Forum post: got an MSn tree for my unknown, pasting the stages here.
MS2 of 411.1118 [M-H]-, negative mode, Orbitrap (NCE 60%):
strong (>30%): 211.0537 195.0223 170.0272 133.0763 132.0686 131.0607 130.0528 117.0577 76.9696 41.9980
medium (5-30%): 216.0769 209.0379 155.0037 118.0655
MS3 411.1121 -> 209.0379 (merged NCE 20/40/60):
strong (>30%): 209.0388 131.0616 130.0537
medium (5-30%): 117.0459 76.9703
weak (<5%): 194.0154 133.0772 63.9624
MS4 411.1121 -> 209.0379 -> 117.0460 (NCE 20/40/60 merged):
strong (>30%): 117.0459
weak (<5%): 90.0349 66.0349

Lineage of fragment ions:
C20H19N4O4S- -(C11H10N2O2)-> C9H9N2O2S-
1. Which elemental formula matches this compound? C20H20N4O4S
2. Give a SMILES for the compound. CC(=NNC(=O)c1c(-c2ccccc2)noc1C)c1ccc(NS(C)(=O)=O)cc1
